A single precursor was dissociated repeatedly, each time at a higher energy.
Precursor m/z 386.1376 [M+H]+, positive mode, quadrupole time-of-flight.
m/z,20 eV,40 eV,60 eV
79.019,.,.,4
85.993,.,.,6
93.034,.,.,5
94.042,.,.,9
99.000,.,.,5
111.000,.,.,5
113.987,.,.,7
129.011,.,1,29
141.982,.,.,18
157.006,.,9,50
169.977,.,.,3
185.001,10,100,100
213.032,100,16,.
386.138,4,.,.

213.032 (C10H10ClO3+) dominates at low energy and 185.001 (C8H6ClO3+) at high energy.
Q: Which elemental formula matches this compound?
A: C18H24ClNO6
Q: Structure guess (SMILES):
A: CCOc1c(Cl)cc(C(=O)N(CCC(=O)O)C2CCOCC2)cc1OC
